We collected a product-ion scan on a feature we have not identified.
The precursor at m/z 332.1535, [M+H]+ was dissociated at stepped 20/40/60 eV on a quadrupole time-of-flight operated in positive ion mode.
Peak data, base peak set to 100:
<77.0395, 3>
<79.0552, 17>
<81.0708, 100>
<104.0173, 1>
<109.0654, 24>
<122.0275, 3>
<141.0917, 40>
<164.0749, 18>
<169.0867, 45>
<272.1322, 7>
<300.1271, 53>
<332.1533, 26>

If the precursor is [M+H]+, then M = 332.1535 - 1.0073 = 331.1462 Da.
The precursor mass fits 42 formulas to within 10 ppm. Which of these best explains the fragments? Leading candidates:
C14H23FN3O3P +0.4 ppm, 100%
C13H19F2N5O3 +1.9 ppm, 100%
C15H25NO5S +2.7 ppm, 100%
C17H22N3O2P +3.8 ppm, 85%
C15H22FNO6 +9.4 ppm, 93%
Both C15H25NO5S and C13H19F2N5O3 account for the product ions equally. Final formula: C15H25NO5S (+2.7 ppm, RDBE 4).
The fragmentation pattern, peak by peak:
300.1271 C14H22NO4S+, loss of methanol (CH4O)
272.1322 C13H22NO3S+, loss of C2H4O2
169.0867 C9H13O3+, loss of C6H13NO2S
164.0749 C6H14NO2S+, loss of C9H12O3
141.0917 C8H13O2+, loss of C7H13NO3S
109.0654 C7H9O+, loss of C8H17NO4S
81.0708 C6H9+, loss of C9H17NO5S
79.0552 C6H7+, loss of C9H19NO5S
Explained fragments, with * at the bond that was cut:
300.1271 *C(=O)C1CCC(C(=O)N2CCC(C)S(=O)(=O)CC2)CC1
272.1322 *C1CCC(C(=O)N2CCC(C)S(=O)(=O)CC2)CC1
169.0867 *C(=O)C1CCC(C(=O)OC)CC1
164.0749 *N1CCC(C)S(=O)(=O)CC1
Record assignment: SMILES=COC(=O)C1CCC(C(=O)N2CCC(C)S(=O)(=O)CC2)CC1; formula=C15H25NO5S
